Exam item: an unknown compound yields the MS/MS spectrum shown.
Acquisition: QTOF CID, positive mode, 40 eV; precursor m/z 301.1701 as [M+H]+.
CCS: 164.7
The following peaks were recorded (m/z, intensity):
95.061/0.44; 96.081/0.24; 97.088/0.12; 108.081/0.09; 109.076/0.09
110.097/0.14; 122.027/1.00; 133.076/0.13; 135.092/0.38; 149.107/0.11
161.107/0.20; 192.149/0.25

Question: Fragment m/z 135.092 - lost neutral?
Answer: C5H14N2O2S
Question: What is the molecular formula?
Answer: C13H24N4O2S
Question: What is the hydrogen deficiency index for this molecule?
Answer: 4
Question: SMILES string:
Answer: CN1CCCC(CN(C)S(C)(=O)=O)C1c1ccnn1C
Question: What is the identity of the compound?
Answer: N-methyl-N-{[(2R,3S)-1-methyl-2-(1-methyl-1H-pyrazol-5-yl)piperidin-3-yl]methyl}methanesulfonamide
